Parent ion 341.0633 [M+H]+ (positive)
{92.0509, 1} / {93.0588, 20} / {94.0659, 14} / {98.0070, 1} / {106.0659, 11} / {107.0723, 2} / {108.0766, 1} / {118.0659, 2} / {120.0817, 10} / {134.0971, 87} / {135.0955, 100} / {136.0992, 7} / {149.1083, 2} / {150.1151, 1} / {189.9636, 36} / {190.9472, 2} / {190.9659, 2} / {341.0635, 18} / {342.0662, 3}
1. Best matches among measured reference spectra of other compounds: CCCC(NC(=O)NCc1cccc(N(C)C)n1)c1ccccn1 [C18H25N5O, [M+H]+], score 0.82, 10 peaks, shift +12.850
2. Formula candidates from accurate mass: C14H14ClFN4OS (-0.2 ppm), C14H16N2O4S2 (+2.6 ppm), C14H17ClN4S2 (-6.7 ppm), C13H15F3O5S (-9.4 ppm); 119 CHNOPSFCl formulas within 10 ppm
3. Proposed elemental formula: C14H16N2O4S2
4. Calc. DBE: 8
5. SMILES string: Cc1ccc(C(C)(C)NS(=O)(=O)c2csc(C(=O)O)c2)cn1
6. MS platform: Bruker timsTOF Pro 2
7. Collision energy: 40 eV
8. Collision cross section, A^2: 173.5
